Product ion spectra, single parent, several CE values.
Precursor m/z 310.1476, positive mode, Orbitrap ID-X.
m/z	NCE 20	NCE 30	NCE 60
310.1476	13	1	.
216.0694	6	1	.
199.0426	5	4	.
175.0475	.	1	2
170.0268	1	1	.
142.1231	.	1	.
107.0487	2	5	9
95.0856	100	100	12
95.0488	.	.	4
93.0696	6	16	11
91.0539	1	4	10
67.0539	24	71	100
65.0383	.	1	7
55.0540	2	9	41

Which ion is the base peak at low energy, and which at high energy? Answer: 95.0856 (C7H11+) and 67.0539 (C5H7+), respectively.
Q: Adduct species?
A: [M+H]+
Q: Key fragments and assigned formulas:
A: 95.0856 C7H11+, 93.0696 C7H9+, 67.0539 C5H7+, 55.0540 C4H7+
Q: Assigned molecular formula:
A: C16H23NO3S
Q: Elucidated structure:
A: O=S(=O)(CCO)c1ccc(CNC2CCC23CCC3)cc1
